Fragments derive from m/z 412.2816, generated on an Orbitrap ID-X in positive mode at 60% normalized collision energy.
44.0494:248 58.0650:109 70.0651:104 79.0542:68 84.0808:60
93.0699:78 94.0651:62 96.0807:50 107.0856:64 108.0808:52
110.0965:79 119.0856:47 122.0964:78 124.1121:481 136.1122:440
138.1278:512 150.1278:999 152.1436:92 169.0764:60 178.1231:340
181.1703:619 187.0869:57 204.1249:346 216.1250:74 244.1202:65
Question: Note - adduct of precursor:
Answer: [M+H]+
Question: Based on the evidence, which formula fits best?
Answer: C22H33N7O
Question: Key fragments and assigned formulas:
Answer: 181.1703 C11H21N2+; 150.1278 C10H16N+; 138.1278 C9H16N+; 136.1122 C9H14N+; 124.1121 C8H14N+
Question: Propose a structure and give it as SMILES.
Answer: Cc1cc(C)nc(-n2nc(C)cc2NC(=O)CN2CCCC3(CCN(C)CC3)C2)n1
